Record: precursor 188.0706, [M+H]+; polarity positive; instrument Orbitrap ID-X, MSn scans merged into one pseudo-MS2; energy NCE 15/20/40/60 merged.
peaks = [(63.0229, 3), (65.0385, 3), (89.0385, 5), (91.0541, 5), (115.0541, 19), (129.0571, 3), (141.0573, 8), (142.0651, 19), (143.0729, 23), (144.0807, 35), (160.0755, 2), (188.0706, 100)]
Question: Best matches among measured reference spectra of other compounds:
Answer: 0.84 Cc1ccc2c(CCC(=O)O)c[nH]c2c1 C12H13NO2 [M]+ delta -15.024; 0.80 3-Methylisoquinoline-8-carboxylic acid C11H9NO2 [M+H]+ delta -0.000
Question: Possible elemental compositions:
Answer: C11H9NO2 (0.0 ppm), C6H10ClN5 (+4.5 ppm), C6H12F3NS (-5.0 ppm)
Question: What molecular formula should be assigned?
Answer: C11H9NO2
Question: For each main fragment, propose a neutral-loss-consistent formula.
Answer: 144.0807 C10H10N+, 143.0729 C10H9N+, 142.0651 C10H8N+, 141.0573 C10H7N+, 129.0571 C9H7N+
Question: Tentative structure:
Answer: Cc1ccc(C(=O)O)c2cccnc12
Question: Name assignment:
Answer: 8-methylquinoline-5-carboxylic acid
